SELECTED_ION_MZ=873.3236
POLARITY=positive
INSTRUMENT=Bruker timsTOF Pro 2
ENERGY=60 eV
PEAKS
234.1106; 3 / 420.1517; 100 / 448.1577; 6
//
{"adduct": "[2M+Na]+", "neutral_mass": "425.1675", "formula": "C19H22F3N5O3", "groups": "ester, amide, benzene ring, piperidine, trifluoromethyl", "smiles": "CCOC(=O)C1CCN(C(=O)C(C)n2nnc(-c3cccc(C(F)(F)F)c3)n2)CC1"}
